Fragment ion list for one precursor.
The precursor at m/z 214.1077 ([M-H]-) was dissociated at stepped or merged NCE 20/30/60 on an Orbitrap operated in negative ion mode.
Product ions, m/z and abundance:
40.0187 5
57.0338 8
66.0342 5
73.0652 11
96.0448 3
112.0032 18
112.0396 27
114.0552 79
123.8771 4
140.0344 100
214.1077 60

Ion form [M-H]-; neutral M computed as 214.1077 + 1.0073 = 215.1150.
The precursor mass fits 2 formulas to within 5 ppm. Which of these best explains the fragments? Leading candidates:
C11H18FNS +2.7 ppm, 4%
C10H17NO4 -3.6 ppm, 99%
C11H18FNS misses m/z 140.0344; C10H17NO4 gets it as C6H6NO3-.
Formula C10H17NO4 matches the most product ion signal (-3.6 ppm, 3 rings plus double bonds).
The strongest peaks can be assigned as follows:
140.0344 C6H6NO3-, loss of C4H10O
114.0552 C5H8NO2-, loss of a Boc group, as isobutene + CO2 (C5H8O2)
112.0396 C5H6NO2-, loss of C5H10O2
112.0032 C4H2NO3-, loss of C6H14O
96.0448 C5H6NO-, loss of C5H10O3
73.0652 C4H9O-, loss of C6H7NO3
66.0342 C4H4N-, loss of C6H12O4
57.0338 C3H5O-, loss of C7H11NO3
40.0187 C2H2N-, loss of C8H14O4
Based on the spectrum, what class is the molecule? Carboxylic acids and derivatives / Amino acids, peptides, and analogues
Everything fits N-Boc-D-proline, C10H17NO4, SMILES CC(C)(C)OC(=O)N1CCCC1C(=O)O.
